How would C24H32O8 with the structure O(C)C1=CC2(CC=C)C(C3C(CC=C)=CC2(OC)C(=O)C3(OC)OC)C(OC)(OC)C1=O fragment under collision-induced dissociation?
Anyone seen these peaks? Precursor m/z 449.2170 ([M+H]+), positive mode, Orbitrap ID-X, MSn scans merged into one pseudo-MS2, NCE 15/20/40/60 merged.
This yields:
193.086; 70 "C11H13O3+" | 225.091; 72 | 285.113; 97 "C17H17O4+" | 321.113; 60 | 353.139; 100 "C21H21O5+" | 367.154; 65 "C22H23O5+" | 385.165; 97 "C22H25O6+" | 399.181; 70 "C23H27O6+"
